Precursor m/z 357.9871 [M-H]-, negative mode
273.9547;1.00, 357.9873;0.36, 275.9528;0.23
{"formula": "C12H14BrN3O3S", "smiles": "Cc1noc(C(C)NS(=O)(=O)c2ccc(Br)c(C)c2)n1", "name": "4-bromo-3-methyl-N-[1-(3-methyl-1,2,4-oxadiazol-5-yl)ethyl]benzene-1-sulfonamide", "instrument": "Bruker timsTOF Pro 2", "collision_energy": "20 eV", "ccs": "168.4"}
